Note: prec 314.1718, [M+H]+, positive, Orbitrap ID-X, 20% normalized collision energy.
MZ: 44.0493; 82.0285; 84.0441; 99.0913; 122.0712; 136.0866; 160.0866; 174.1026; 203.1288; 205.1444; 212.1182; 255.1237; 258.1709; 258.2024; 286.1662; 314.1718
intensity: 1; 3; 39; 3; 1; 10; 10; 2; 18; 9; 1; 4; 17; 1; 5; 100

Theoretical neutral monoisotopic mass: 313.1651
From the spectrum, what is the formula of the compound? C15H19N7O
What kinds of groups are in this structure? amide, pyrrolidine, pyrimidine
Please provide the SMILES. Cc1ccnc(N2CC3CN(C(=O)c4cn(C)nn4)CC3C2)n1
